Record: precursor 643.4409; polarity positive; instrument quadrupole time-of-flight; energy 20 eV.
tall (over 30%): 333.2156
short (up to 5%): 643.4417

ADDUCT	[2M+Na]+
NEUTRAL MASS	310.2256
FORMULA	C17H30N2O3
